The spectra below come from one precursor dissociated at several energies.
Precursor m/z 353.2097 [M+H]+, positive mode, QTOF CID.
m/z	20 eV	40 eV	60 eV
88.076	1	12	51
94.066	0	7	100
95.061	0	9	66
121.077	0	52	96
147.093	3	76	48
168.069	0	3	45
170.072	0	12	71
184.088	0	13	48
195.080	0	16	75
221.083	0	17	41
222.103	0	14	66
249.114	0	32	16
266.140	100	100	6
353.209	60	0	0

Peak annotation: 266.140 C15H16N5+; 249.114 C15H13N4+; 222.103 C14H12N3+; 221.083 C13H9N4+; 184.088 C11H10N3+; 170.072 C10H8N3+; 168.069 C11H8N2+; 147.093 C9H11N2+
Candidate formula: C19H24N6O
Q: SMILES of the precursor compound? N#Cc1ncccc1N1CCCC(c2[nH]ncc2CN2CCOCC2)C1
Which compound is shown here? 3-(3-{4-[(morpholin-4-yl)methyl]-1H-pyrazol-5-yl}piperidin-1-yl)pyridine-2-carbonitrile
